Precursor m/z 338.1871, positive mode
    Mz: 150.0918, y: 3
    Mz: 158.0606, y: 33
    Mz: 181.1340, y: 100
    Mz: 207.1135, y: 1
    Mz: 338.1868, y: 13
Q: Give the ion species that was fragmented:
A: [M+H]+
Q: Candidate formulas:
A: C12H25ClFN7O (+1.5 ppm), C20H23N3O2 (+2.4 ppm), C14H25F2N3O4 (-4.4 ppm), C16H29ClFNO3 (-6.5 ppm); 30 CHNOPSFCl formulas within 10 ppm
Q: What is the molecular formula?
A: C20H23N3O2
Q: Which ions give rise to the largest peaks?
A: 181.1340 C10H17N2O+; 158.0606 C10H8NO+
Q: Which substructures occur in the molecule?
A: amide, methoxy, benzene ring, pyridine, indole
Q: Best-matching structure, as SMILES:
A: COc1c(C)cnc(CN(C)C(=O)c2c(C)[nH]c3ccccc23)c1C
Q: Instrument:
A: Bruker timsTOF Pro 2
Q: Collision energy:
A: 20 eV
Q: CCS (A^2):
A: 182.8
